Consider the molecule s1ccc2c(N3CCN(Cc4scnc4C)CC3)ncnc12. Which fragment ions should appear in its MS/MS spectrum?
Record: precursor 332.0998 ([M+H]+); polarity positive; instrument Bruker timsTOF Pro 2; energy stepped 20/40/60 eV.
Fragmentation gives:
{(112.0222, 999), (136.0096, 232), (164.0284, 184), (165.0358, 210), (178.0438, 376), (221.0861, 350), (332.1006, 828)}
